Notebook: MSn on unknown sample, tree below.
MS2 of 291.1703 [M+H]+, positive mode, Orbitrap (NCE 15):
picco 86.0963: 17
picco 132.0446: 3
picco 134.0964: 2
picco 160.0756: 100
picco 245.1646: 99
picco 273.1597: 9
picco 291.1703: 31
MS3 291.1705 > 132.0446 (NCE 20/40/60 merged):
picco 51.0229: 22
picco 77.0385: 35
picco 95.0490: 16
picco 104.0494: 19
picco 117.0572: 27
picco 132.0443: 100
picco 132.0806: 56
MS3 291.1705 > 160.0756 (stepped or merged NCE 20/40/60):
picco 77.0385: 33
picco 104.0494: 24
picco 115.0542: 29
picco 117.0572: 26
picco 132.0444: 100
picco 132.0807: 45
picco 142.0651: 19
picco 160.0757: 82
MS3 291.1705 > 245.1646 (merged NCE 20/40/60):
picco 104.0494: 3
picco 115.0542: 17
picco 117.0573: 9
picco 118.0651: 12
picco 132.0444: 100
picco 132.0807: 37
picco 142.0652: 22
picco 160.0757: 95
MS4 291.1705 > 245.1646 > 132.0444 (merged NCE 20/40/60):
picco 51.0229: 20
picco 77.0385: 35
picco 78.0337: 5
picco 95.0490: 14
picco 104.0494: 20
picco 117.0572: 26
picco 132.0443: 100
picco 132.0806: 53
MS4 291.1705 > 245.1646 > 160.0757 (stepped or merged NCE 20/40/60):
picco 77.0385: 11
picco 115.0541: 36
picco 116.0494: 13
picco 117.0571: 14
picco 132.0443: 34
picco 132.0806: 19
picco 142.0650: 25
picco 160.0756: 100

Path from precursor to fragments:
C16H23N2O3+ -(C8H17NO2)-> C8H6NO+
C16H23N2O3+ -(C6H13NO2)-> C10H10NO+
C16H23N2O3+ -(CH2O2)-> C15H21N2O+ -(C7H15N)-> C8H6NO+
C16H23N2O3+ -(CH2O2)-> C15H21N2O+ -(C5H11N)-> C10H10NO+
Q: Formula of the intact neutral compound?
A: C16H22N2O3
Q: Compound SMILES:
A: CCC(C)C(NC(=O)N1CCCc2ccccc21)C(=O)O
